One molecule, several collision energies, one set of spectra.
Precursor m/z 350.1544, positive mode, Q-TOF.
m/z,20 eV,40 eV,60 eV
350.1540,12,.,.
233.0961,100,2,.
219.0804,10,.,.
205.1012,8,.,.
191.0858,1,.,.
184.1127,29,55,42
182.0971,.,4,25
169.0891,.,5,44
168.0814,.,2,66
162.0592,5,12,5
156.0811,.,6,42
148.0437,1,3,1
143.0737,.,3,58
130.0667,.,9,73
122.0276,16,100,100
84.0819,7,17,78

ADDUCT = [M+H]+
FRAGMENTS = 184.1127 C13H14N+, 182.0971 C13H12N+, 168.0814 C12H10N+, 156.0811 C11H10N+, 143.0737 C10H9N+, 130.0667 C9H8N+, 122.0276 C3H8NO2S+, 84.0819 C5H10N+
FORMULA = C17H23N3O3S
SMILES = CN(CC(=O)N1CCCCC1c1cc2ccccc2[nH]1)S(C)(=O)=O
